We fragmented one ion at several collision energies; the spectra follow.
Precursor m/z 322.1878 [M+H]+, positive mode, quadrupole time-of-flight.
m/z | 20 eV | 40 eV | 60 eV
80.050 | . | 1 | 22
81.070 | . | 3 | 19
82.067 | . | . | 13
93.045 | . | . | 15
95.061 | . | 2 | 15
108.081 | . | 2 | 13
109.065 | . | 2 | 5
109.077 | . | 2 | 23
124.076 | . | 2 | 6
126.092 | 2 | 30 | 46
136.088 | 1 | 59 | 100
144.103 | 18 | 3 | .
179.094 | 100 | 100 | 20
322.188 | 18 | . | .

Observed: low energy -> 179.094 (C8H11N4O+) base peak; high energy -> 136.088 (C7H10N3+) base peak.
- Assigned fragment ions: 179.094 C8H11N4O+, 144.103 C7H14NO2+, 136.088 C7H10N3+, 126.092 C7H12NO+, 109.077 C6H9N2+, 108.081 C7H10N+, 95.061 C5H7N2+, 93.045 C5H5N2+
- Formula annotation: C15H23N5O3
- Canonical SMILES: CN(C)c1nccc(CNC(=O)N2CCCC(CC(=O)O)C2)n1
